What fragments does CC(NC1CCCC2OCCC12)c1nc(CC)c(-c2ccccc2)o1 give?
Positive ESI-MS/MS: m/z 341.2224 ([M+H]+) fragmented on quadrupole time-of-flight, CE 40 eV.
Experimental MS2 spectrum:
INTENSE (over 30%): 117.0703. MODERATE (5 to 30%): 115.0547 / 174.0920 / 200.1078. FAINT (up to 5%): 91.0547 / 125.0968 / 168.1387.
Collision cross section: 190.0
